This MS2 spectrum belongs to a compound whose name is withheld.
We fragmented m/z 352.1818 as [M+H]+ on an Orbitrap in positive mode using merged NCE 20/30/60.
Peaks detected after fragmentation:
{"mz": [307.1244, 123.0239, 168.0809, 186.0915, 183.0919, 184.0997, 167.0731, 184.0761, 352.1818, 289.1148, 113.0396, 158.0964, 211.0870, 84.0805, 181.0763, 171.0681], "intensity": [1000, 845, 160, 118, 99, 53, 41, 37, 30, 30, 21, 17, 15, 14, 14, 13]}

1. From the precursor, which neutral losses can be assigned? C2H7N (dimethylamine or ethylamine) to 307.1244
2. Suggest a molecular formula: C21H22FN3O
3. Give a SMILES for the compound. CN(C)C1CCc2[nH]c3ccc(NC(=O)c4ccc(F)cc4)cc3c2C1
